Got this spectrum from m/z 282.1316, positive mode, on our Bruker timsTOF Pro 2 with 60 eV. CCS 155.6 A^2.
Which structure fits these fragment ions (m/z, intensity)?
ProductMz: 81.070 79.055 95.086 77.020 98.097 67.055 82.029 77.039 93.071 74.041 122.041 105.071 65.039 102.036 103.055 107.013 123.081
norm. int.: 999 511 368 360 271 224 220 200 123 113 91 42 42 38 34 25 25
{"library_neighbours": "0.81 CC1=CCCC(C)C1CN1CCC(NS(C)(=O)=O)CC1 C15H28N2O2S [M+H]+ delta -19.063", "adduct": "[M+H]+", "candidate_formulas": "C12H18F3NO3 (+1.6 ppm), C18H19NS (+1.8 ppm), C12H21F2NO2S (-6.3 ppm), C10H15F4N5 (-7.2 ppm); 16 CHNOPSFCl formulas within 10 ppm", "formula": "C12H18F3NO3", "fragments": "98.097 C6H12N+; 95.086 C7H11+; 81.070 C6H9+; 79.055 C6H7+; 77.020 C3H3F2+", "smiles": "O=C(O)CC1(NC(=O)CCC(F)(F)F)CCCCC1", "name": "2-[1-(4,4,4-trifluorobutanamido)cyclohexyl]acetic acid"}
